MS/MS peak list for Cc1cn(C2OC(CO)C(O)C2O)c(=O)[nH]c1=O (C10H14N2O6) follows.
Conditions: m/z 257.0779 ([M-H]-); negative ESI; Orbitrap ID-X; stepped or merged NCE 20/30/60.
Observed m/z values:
- Intermediate [5-30%]: 96.045, 167.046 [C7H7N2O3-], 214.072 [C9H12NO5-]
- Dominant [30-100%]: 41.998 [CNO-], 124.040 [C6H6NO2-], 125.035 [C5H5N2O2-], 257.078 [C10H13N2O6-]
